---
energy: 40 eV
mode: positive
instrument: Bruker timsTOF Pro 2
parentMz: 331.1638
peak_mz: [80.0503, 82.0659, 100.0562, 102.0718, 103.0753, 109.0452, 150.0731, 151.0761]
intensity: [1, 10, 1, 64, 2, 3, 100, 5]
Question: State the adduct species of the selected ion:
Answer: [M+H]+
Question: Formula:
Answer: C16H21F3N2O2
Question: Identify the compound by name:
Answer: 2-[(3S)-3-(difluoromethoxy)pyrrolidin-1-yl]-N-ethyl-N-[(3-fluorophenyl)methyl]acetamide
Question: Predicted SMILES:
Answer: C(=O)(CN1CCC(OC(F)F)C1)N(CC)Cc1cccc(F)c1
